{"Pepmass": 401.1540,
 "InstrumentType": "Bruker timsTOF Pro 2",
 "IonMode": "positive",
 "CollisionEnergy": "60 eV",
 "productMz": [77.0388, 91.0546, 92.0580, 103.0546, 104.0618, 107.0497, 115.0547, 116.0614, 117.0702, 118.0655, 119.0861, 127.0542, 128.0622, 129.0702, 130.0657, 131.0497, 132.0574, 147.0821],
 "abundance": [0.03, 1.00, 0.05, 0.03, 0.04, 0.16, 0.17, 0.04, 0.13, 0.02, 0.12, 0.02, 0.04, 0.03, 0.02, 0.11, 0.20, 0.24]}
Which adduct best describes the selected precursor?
[M+H]+
Mass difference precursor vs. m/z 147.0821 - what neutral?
C11H14N2O3S
Which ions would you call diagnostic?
91.0546 = benzyl/tropylium
What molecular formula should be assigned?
C21H24N2O4S
Candidate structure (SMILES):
COc1ccccc1C1(C(=O)N2CCN(S(C)(=O)=O)c3ccccc3C2)CC1
